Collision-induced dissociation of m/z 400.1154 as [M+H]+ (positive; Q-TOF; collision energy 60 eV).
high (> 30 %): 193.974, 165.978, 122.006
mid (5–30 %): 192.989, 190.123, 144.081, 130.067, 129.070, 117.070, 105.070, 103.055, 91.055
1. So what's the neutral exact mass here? 399.1075
2. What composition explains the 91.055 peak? C7H7+
3. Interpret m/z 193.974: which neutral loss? C12H18N2O
4. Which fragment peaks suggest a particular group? 91.055 = benzyl/tropylium
5. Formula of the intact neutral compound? C20H21N3O2S2
6. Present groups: amide, tertiary amine, benzene ring, morpholine, thiophene, thiazole
7. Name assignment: N-[2-(morpholin-4-yl)-1-phenylethyl]-2-(thiophen-3-yl)-1,3-thiazole-4-carboxamide
8. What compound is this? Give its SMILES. c1(-c2ccsc2)nc(C(=O)NC(CN2CCOCC2)c2ccccc2)cs1
